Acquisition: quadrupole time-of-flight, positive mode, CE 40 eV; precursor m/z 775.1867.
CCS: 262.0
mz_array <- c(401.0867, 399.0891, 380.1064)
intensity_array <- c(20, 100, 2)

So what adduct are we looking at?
[2M+Na]+
Determine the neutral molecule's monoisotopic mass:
376.0990
Empirical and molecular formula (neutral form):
C19H18ClFN2O3
What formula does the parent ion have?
C38H36Cl2F2N4NaO6+
